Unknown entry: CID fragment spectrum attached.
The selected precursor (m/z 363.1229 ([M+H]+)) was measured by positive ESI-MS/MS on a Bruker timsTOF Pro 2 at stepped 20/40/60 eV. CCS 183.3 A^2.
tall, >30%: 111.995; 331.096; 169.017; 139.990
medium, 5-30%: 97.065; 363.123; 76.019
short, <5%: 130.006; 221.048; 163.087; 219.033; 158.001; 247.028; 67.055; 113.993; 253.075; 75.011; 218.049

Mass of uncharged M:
362.1146
Precursor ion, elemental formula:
C17H20ClN4O3+
Fragment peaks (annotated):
331.096 C16H16ClN4O2+; 169.017 C7H6ClN2O+; 139.990 C6H3ClNO+; 111.995 C5H3ClN+; 97.065 C6H9O+
Which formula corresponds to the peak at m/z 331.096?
C16H16ClN4O2+
In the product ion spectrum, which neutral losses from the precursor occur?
CH4O (methanol) to 331.096
Give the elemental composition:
C17H19ClN4O3
Calc. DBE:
10
Functional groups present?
amide, methoxy, pyridine, piperidine, aryl chloride
Annotation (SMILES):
COC1(c2nc(C3CC3)no2)CCN(C(=O)c2ccc(Cl)cn2)CC1
